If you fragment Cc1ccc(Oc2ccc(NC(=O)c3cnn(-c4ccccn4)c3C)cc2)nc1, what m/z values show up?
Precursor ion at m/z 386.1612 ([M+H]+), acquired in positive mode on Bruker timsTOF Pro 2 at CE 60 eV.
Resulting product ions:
m/e | norm. int. | annotation
:-: | :-: | :-:
186.067 | 1.000 | C10H8N3O+
158.073 | 0.046 | C9H8N3+
145.041 | 0.397 | 
131.062 | 0.134 | 
130.066 | 0.026 | 
119.061 | 0.027 | 
117.058 | 0.038 | 
117.046 | 0.023 | 
105.045 | 0.031 | 
92.050 | 0.031 | C6H6N+
78.035 | 0.580 | C5H4N+
CCS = 207.4
